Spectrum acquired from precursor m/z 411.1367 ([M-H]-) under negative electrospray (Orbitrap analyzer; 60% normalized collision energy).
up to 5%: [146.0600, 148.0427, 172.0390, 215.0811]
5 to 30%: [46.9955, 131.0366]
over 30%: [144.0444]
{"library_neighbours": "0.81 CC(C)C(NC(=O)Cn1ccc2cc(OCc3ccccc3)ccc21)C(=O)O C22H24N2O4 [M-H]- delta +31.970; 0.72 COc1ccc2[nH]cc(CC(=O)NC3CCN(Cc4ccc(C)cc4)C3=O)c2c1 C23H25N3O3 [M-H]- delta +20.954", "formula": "C22H24N2O4S", "fragments": "144.0444 C9H6NO-, 131.0366 C8H5NO-, 46.9955 CH3S-", "rdbe": "12", "groups": "carboxylic acid, amide, thioether, benzene ring, indole", "smiles": "CSCCC(NC(=O)Cn1ccc2cc(OCc3ccccc3)ccc21)C(=O)O"}
